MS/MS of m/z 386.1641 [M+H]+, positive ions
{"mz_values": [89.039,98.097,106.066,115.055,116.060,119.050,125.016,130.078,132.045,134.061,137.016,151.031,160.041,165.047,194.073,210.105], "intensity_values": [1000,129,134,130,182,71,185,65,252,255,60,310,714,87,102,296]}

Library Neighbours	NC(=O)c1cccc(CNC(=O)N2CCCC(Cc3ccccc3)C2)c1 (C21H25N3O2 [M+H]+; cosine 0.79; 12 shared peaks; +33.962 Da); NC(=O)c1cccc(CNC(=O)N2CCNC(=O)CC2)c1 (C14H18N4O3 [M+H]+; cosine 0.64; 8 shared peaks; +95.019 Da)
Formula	C21H24ClN3O2
Fragments	160.041 C9H6NO2+, 151.031 C9H8Cl+, 89.039 C7H5+
Diagnostic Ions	125.016 = chlorobenzyl
Smiles	CC1(c2ccc(Cl)cc2)CCN(C(=O)NCc2cccc(C(N)=O)c2)CC1
Instrument	Bruker timsTOF Pro 2
Collision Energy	60 eV
Ccs	195.8
